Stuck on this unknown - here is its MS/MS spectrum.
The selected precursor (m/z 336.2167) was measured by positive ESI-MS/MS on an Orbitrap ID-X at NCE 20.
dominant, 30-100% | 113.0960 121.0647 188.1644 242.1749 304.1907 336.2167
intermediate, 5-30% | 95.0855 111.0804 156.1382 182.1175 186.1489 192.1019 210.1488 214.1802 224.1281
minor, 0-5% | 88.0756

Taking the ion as [M+H]+, the neutral mass is 336.2167 - 1.0073 = 335.2094 Da.
Q: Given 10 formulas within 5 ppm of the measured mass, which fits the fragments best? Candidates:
C19H29NO4 -0.7 ppm, 100%
C13H30N5O3P +2.4 ppm, 61%
C12H29N7O2S -2.7 ppm, 66%
Final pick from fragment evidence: C19H29NO4, at -0.7 ppm, RDBE 6.
Going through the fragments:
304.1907 C18H26NO3+, loss of methanol (CH4O)
242.1749 C13H24NO3+, loss of C6H6O
188.1644 C10H22NO2+, loss of C9H8O2
121.0647 C8H9O+, loss of C11H21NO3
113.0960 C7H13O+, loss of C12H17NO3
Matched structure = N-(2-methoxyethyl)-N-[(4-methyloxan-4-yl)methyl]-2-phenoxypropanamide, C19H29NO4, C1(C)(CN(CCOC)C(=O)C(C)Oc2ccccc2)CCOCC1
